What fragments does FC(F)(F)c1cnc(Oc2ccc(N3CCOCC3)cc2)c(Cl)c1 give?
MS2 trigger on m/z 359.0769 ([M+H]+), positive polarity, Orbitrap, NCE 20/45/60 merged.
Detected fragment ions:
{105.0570, 25}; {117.0570, 20}; {118.0647, 38}; {119.0727, 17}; {132.0805, 51}; {163.0990, 44}; {315.0506, 22}; {359.0765, 100}
